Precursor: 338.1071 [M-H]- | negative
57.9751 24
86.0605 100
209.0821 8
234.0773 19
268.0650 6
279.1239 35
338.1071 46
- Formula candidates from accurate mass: C17H17N5OS (-3.0 ppm), C11H22ClN5O3S (+3.5 ppm), C13H19F2NO7 (+4.2 ppm); 33 CHNOPSFCl formulas within 5 ppm
- Which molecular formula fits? C17H17N5OS
- IHD? 12
- Annotated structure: CCCC(=O)NC(=S)Nc1ccc2nn(-c3ccccc3)nc2c1
- Which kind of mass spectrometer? Orbitrap ID-X
- Collision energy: 15% (normalized)
